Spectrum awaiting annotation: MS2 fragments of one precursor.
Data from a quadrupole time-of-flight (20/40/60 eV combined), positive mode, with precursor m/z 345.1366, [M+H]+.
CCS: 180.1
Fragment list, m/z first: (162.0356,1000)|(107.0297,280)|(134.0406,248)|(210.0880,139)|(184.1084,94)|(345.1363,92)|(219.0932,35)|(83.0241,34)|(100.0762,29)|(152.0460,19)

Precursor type [M+H]+; M(neutral) = 345.1366 - 1.0073 = 344.1293 Da.
Of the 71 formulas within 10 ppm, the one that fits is C17H17FN4O3 (+2.5 ppm, RDBE 11).
Fragment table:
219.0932 C12H12FN2O+, loss of C5H6N2O2
210.0880 C9H12N3O3+, loss of C8H6FN
184.1084 C8H14N3O2+, loss of C9H4FNO
162.0356 C9H5FNO+, loss of C8H13N3O2
134.0406 C8H5FN+, loss of C9H13N3O3
83.0241 C3H3N2O+, loss of C14H15FN2O2
Final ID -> Cc1noc(C2CN(C(=O)c3cc4c(F)cccc4[nH]3)CC(C)O2)n1 | C17H17FN4O3
